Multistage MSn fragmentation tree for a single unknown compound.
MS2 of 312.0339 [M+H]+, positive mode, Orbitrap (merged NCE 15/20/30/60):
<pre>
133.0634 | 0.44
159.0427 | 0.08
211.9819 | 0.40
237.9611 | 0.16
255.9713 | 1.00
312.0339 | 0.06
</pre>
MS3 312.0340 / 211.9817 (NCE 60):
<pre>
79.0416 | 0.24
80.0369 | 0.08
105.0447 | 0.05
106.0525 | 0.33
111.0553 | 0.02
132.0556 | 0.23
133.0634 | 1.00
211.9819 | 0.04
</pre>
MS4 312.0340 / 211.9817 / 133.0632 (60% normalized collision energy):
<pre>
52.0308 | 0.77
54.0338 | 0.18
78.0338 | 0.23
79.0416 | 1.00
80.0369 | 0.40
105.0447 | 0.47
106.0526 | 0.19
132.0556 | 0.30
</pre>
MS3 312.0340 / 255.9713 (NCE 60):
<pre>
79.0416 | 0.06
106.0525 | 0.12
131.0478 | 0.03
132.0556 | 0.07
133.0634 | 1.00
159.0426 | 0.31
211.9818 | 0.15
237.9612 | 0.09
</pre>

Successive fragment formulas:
C12H15BrN3O2+, minus C5H8O2 gives C7H7BrN3+, minus Br gives C7H7N3+
C12H15BrN3O2+, minus C4H8 gives C8H7BrN3O2+
formula: C12H14BrN3O2
smiles: CC(C)(C)OC(=O)Nc1ccc2ncc(Br)n2c1
